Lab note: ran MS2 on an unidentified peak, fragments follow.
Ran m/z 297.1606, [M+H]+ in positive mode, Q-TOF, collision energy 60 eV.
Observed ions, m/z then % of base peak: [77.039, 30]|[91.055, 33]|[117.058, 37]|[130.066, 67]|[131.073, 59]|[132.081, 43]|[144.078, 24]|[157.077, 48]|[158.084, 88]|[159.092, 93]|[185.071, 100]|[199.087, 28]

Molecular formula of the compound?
C18H20N2O2
Can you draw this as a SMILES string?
Cc1nc2ccccc2cc1NC(=O)C1(C)CC2CCC1O2
Give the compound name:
2-methyl-N-(2-methylquinolin-3-yl)-7-oxabicyclo[2.2.1]heptane-2-carboxamide
